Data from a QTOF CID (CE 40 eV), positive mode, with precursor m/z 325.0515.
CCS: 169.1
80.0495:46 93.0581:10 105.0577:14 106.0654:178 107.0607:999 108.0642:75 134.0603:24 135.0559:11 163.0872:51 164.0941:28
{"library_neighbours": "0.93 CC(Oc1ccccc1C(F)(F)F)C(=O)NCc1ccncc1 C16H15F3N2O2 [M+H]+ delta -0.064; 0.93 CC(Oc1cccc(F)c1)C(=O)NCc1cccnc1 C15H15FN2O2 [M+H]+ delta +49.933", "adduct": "[M+H]+", "formula": "C15H14Cl2N2O2", "smiles": "CC(Oc1ccc(Cl)cc1Cl)C(=O)NCc1cccnc1"}
